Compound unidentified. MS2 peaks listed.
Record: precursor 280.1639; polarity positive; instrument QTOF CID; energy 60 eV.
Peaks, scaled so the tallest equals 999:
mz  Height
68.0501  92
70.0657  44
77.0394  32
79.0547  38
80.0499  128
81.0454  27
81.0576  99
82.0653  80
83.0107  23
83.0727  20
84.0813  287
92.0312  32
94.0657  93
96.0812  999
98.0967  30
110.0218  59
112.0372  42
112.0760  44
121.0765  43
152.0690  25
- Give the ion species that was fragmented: [M+H]+
- Which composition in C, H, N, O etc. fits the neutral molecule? C12H20F3N3O
- Molecular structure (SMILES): O=C(CN1CCCC(NCC(F)(F)F)C1)NC1CC1
